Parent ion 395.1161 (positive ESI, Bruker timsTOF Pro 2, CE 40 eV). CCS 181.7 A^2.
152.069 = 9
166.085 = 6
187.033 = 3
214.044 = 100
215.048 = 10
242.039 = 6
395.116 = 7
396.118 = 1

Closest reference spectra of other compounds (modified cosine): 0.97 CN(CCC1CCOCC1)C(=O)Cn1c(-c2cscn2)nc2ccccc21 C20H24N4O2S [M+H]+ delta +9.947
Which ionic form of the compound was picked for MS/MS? [M+H]+
Molecular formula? C18H17F3N4OS
Interpreted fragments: 242.039 C12H8N3OS+; 166.085 C7H11F3N+; 152.069 C6H9F3N+
Which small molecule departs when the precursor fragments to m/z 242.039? C6H10F3N
Write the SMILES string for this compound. c1cccc2c1nc(-c1cscn1)n2CC(=O)N1CCCC(C(F)(F)F)C1
Compound: 2-[2-(1,3-thiazol-4-yl)-1H-1,3-benzodiazol-1-yl]-1-[3-(trifluoromethyl)piperidin-1-yl]ethan-1-one
